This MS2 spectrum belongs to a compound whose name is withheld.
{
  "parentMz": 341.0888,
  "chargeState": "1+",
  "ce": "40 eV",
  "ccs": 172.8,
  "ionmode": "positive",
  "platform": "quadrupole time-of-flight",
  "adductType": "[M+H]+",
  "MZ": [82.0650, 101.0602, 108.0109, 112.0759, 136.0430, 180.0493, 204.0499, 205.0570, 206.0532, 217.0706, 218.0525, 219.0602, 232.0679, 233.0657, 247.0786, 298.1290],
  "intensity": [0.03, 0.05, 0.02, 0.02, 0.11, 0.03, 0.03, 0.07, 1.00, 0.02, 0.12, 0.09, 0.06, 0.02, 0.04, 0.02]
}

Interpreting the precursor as [M+H]+ gives M = 341.0888 - 1.0073, i.e. 340.0815 Da.
Accurate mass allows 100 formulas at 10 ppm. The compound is C14H14F2N4O2S (+2.9 ppm, 9 rings plus double bonds).
So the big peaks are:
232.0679 C12H8F2N3+, loss of C2H7NO2S
218.0525 C11H6F2N3+, loss of C3H9NO2S
206.0532 C10H6F2N3+, loss of C4H9NO2S
205.0570 C11H7F2N2+, loss of C3H8N2O2S
136.0430 C4H10NO2S+, loss of C10H5F2N3
This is N-{2-[(3-cyano-6,8-difluoroquinolin-4-yl)amino]ethyl}ethane-1-sulfonamide (C14H14F2N4O2S): CCS(=O)(=O)NCCNc1c(C#N)cnc2c(F)cc(F)cc12
